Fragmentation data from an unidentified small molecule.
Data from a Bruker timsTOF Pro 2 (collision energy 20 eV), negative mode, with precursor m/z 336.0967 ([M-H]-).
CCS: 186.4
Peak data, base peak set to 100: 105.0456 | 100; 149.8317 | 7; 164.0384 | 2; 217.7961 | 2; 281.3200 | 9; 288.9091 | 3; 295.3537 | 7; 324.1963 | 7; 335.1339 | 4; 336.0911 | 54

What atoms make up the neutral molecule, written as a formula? C16H14F3N3O2. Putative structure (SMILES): Cn1cc(C#N)cc1C(=O)NCc1cccc(OCC(F)(F)F)c1.
